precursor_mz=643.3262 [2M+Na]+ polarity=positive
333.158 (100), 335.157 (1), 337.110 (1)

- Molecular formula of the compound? C19H22N2O2
- Annotate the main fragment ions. 333.158 C19H22N2NaO2+
- Which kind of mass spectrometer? Bruker timsTOF Pro 2
- Collision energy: 40 eV
- Collision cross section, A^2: 250.6
